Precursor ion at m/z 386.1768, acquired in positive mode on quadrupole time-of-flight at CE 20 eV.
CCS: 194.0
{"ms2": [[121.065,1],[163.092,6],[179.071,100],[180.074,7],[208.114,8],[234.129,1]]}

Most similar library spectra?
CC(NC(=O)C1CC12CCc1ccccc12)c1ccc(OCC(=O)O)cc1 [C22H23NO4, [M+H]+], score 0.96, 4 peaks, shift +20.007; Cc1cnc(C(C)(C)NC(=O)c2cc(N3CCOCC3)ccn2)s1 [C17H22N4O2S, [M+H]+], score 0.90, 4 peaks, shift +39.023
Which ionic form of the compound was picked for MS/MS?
[M+H]+
Best-fit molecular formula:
C22H24FNO4
Name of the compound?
2-[4-(1-{[1-(4-fluorophenyl)cyclopentyl]formamido}ethyl)phenoxy]acetic acid
Inferred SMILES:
c1(OCC(=O)O)ccc(C(C)NC(=O)C2(c3ccc(F)cc3)CCCC2)cc1
